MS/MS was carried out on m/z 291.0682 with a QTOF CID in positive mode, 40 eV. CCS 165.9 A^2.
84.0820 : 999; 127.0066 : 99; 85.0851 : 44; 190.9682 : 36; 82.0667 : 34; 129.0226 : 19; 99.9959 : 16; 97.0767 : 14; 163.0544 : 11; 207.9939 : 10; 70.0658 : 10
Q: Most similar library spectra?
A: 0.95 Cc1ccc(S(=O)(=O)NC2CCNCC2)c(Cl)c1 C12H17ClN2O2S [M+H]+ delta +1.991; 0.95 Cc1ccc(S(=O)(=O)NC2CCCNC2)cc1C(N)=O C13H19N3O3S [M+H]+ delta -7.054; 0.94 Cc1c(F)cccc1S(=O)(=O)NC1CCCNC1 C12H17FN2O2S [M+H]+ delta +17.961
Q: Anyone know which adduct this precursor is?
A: [M+H]+
Q: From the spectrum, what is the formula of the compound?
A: C10H15ClN4O2S
Q: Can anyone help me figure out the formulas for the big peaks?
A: 190.9682 C5H4ClN2O2S+; 84.0820 C5H10N+; 82.0667 C5H8N+
Q: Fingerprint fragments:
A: 84.0820 = tetrahydropyridinium (piperidine type)
Q: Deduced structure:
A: Nc1ncc(Cl)cc1S(=O)(=O)NC1CCCNC1
